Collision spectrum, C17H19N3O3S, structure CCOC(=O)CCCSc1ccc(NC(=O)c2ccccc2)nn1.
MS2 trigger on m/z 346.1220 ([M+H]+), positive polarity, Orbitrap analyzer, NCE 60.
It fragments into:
<pre>
* 43.018 / 173 = C2H3O+
* 45.033 / 173 = C2H5O+
* 69.033 / 162 = C4H5O+
* 87.044 / 999 = C4H7O2+
* 95.049 / 100 = C6H7O+
* 105.033 / 487 = C7H5O+
* 115.075 / 26 = C6H11O2+
* 129.011 / 31
* 232.054 / 47 = C11H10N3OS+
</pre>
